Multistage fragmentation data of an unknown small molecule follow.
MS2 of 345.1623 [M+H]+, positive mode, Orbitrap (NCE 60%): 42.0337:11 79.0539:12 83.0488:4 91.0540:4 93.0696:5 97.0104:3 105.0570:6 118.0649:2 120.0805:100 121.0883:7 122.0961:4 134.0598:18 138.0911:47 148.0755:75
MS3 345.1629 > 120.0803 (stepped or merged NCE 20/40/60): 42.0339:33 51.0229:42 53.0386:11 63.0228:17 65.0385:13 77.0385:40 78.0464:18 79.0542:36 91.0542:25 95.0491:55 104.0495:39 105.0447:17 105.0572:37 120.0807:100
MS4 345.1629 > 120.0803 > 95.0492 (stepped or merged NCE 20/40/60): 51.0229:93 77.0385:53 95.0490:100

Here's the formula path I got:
C19H25N2O2S+ -(C11H15NO2S)-> C8H10N+
Best-fit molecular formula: C19H24N2O2S
Structural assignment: c1(C2(CNC(=O)c3cccc(N(C)C)c3)CCOCC2)ccsc1
